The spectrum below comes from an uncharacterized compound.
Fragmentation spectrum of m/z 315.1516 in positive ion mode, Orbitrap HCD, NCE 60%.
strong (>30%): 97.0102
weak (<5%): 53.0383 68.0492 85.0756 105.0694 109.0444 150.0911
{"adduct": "[M+H]+", "formula": "C18H22N2OS", "smiles": "s1ccc(CN2CCC(NC(=O)Cc3cccc(C)c3)C2)c1"}
